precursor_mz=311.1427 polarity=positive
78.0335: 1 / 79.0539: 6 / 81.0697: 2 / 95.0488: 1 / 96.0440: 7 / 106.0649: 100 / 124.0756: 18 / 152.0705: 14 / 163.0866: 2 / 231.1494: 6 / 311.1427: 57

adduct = [M+H]+
formula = C15H22N2O3S
precursor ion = C15H23N2O3S+
fragments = 231.1494 C14H19N2O+; 124.0756 C7H10NO+; 106.0649 C7H8N+; 96.0440 C5H6NO+; 79.0539 C6H7+
smiles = CCc1cccnc1C(=O)N1CCCC(S(C)(=O)=O)CC1
instrument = Orbitrap ID-X
collision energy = merged NCE 20/45/60
